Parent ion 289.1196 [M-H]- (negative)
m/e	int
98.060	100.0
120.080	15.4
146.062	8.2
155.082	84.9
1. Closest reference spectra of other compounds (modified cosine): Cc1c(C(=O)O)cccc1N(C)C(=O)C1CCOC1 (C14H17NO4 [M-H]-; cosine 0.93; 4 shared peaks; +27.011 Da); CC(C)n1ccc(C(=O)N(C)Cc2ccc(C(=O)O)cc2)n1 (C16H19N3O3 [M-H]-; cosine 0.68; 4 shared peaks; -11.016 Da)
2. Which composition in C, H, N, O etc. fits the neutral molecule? C15H18N2O4
3. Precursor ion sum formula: C15H17N2O4-
4. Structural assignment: O=C(N(C)Cc1ccc(C(=O)O)cc1)C1(C(=O)NC)CC1
5. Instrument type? Bruker timsTOF Pro 2
6. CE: 40 eV
7. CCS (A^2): 183.8
